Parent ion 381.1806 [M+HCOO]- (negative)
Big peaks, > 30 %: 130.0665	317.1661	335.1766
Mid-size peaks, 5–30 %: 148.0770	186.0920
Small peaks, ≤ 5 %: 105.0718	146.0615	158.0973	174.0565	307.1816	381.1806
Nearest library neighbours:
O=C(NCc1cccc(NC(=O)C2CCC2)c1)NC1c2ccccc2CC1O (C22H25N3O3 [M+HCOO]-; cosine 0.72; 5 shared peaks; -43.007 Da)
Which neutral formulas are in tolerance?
C14H29N2O5P (+2.9 ppm), C21H24N2O2 (-4.1 ppm), C13H26ClFN6O (-5.0 ppm); 29 CHNOPSFCl formulas within 10 ppm
So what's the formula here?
C21H24N2O2
Assigned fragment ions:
335.1766 C21H23N2O2-; 317.1661 C21H21N2O-; 307.1816 C20H23N2O-; 186.0920 C12H12NO-; 158.0973 C11H12N-; 148.0770 C9H10NO-; 130.0665 C9H8N-
Resolved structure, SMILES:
Cc1ccc2c(c1)C(NC(=O)NC1c3ccccc3CC1O)CCC2
Title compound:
3-[(1S,2R)-2-hydroxy-2,3-dihydro-1H-inden-1-yl]-1-[(1R)-7-methyl-1,2,3,4-tetrahydronaphthalen-1-yl]urea
Instrument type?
Bruker timsTOF Pro 2
Which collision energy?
20/40/60 eV combined
CCS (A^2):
197.3
